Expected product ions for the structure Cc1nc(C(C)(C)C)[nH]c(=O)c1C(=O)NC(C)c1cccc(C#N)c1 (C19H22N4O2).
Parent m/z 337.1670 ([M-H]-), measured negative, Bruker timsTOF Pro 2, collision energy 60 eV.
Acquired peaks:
79.030 53 C4H3N2-
109.041 19 C5H5N2O-
122.049 39
123.056 34
136.101 100 C8H12N2-
149.072 36 C8H9N2O-
165.103 95 C9H13N2O-
288.101 16
CCS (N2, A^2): 193.1
